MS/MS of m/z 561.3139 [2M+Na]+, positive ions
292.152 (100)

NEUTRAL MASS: 269.1627
FORMULA: C14H23NO4
INSTRUMENT: Bruker timsTOF Pro 2
COLLISION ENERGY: 20/40/60 eV combined
CCS: 224.8
